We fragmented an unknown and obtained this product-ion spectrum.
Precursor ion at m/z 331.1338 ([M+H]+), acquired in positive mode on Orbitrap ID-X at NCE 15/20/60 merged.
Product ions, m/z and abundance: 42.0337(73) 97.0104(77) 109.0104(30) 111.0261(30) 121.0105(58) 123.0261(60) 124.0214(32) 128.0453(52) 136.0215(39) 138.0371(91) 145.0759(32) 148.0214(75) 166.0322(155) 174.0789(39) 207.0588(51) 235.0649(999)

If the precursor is [M+H]+, then M = 331.1338 - 1.0073 = 330.1265 Da.
Candidate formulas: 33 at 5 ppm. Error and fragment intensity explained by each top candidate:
C9H17F3N6O4 +0.6 ppm, 68%
C15H18N6OS +0.7 ppm, 97%
C14H20ClFN4O2 +1.9 ppm, 66%
C12H19FN6O2S -2.7 ppm, 100%
C13H23N4O2PS -4.3 ppm, 100%
Rather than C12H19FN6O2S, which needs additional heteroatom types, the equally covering C15H18N6OS is selected (+0.7 ppm, RDBE 10).
Key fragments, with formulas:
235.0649 C10H11N4OS+, loss of C5H8N2
138.0371 C7H8NS+, loss of C8H11N5O
136.0215 C7H6NS+, loss of C8H13N5O
124.0214 C6H6NS+, loss of C9H13N5O
111.0261 C6H7S+, loss of C9H12N6O
109.0104 C6H5S+, loss of C9H14N6O
97.0104 C5H5S+, loss of C10H14N6O
42.0337 C2H4N+, loss of C13H15N5OS
Interpreted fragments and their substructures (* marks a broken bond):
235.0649 *C(CNC(=O)c1cn(C)nn1)c1cccs1
124.0214 *NCC(*)c1cccs1
111.0261 *CC(*)c1cccs1
109.0104 *CC(*)c1cccs1
So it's Cc1cc(C)n(C(CNC(=O)c2cn(C)nn2)c2cccs2)n1, which fits C15H18N6OS.
